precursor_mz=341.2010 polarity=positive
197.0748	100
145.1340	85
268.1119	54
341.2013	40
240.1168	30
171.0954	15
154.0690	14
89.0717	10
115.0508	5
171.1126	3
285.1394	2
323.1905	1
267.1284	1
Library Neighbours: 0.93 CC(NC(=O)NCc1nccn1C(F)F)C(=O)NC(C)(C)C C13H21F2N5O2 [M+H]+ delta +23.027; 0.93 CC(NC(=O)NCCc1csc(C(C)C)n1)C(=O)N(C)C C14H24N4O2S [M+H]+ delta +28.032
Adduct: [M+H]+
Candidate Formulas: C17H34Cl2O2 (+0.4 ppm), C24H24N2 (-0.7 ppm), C16H28N4O2S (+1.3 ppm), C15H33ClN2O2S (-4.1 ppm), C12H24N10S (+9.1 ppm); 33 CHNOPSFCl formulas within 10 ppm
Formula: C16H28N4O2S
Precursor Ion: C16H29N4O2S+
Fragments: 268.1119 C12H18N3O2S+, 240.1168 C11H18N3OS+, 197.0748 C9H13N2OS+, 171.0954 C8H15N2S+, 145.1340 C7H17N2O+
Smiles: s1cc(CNC(=O)NC(C)C(=O)NC(C)(C)C)nc1C(C)(C)C
Instrument: Bruker timsTOF Pro 2
Collision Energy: 20 eV
Ccs: 187.8
